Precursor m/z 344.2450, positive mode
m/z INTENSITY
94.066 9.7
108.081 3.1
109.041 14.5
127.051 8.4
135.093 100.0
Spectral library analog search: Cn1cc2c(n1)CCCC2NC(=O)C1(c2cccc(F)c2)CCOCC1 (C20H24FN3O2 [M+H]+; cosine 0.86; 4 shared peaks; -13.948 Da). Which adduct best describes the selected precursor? [M+H]+. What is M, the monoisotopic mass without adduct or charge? 343.2372. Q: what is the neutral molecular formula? C19H29N5O. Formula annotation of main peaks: 135.093 C8H11N2+; 109.041 C5H5N2O+; 94.066 C6H8N+. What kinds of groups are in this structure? amide; pyrazole. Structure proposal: CCC(CC)n1nc(C)cc1C(=O)N(C)C1CCCc2c1cnn2C. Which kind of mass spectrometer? Orbitrap ID-X. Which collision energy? 60% (normalized).
